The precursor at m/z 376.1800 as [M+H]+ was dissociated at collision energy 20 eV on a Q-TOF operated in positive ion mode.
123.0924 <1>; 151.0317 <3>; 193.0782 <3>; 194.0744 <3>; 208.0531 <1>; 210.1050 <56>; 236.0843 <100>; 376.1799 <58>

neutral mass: 375.1714
formula: C20H26ClN3O2
rdbe: 9
smiles: Cc1noc(C)c1CCNC(=O)N1CCC(C)(c2ccc(Cl)cc2)CC1
